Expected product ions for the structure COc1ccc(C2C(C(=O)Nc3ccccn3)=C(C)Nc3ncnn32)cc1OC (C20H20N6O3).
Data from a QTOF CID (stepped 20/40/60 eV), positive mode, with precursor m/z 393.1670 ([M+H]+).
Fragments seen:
peakList:
  78.0342: 13  # C5H4N+
  95.0608: 36  # C5H7N2+
  109.0513: 42
  121.0400: 18  # C6H5N2O+
  135.0671: 20  # C6H7N4+
  144.0574: 14  # C8H6N3+
  161.0464: 13  # C7H5N4O+
  165.0556: 7
  171.0450: 13
  171.0559: 19  # C10H7N2O+
  172.0533: 11
  189.0914: 12  # C12H13O2+
  200.0475: 13
  215.0710: 46  # C13H11O3+
  238.0756: 8
  255.0991: 95  # C12H11N6O+
  273.1355: 14  # C14H17N4O2+
  299.1146: 100  # C15H15N4O3+
  309.1241: 17  # C18H17N2O3+
  393.1677: 29  # C20H21N6O3+
